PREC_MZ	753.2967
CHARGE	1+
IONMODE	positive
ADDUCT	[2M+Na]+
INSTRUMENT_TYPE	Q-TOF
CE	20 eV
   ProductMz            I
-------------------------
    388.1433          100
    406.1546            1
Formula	C21H20FN3O2
Fragments	388.1433 C21H20FN3NaO2+
